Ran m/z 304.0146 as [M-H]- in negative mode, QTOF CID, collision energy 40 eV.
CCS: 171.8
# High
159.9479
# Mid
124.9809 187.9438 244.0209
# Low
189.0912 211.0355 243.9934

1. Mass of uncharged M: 305.0222
2. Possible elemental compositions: C12H13Cl2NO4 (-0.9 ppm), C11H10ClF2N3OS (+5.8 ppm), C7H8F4N3O4P (+9.9 ppm); 67 CHNOPSFCl formulas within 10 ppm
3. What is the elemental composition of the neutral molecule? C12H13Cl2NO4
4. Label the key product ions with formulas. 187.9438 C7H2Cl2O2-; 159.9479 C6H2Cl2O-; 124.9809 C6H2ClO-
5. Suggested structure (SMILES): CC(C)(NC(=O)c1cc(Cl)c(OC)c(Cl)c1)C(=O)O
